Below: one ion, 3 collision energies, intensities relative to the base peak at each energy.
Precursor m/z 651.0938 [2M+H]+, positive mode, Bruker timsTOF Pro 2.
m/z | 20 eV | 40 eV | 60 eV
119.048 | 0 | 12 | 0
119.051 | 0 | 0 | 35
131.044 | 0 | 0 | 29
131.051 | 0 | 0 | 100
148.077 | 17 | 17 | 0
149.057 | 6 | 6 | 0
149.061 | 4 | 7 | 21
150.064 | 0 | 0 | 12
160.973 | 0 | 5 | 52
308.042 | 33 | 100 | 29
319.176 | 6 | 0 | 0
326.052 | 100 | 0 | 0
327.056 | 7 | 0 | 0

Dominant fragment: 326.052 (C14H16NO4S2+) at low energy, 131.051 (C9H7O+) at high energy.
Fragments: 326.052 C14H16NO4S2+; 160.973 C5H5O2S2+; 149.061 C9H9O2+; 148.077 C9H10NO+; 131.051 C9H7O+; 119.048 C8H7O+
Formula: C14H15NO4S2
Smiles: Cc1ccsc1S(=O)(=O)NCCc1ccc(C(=O)O)cc1
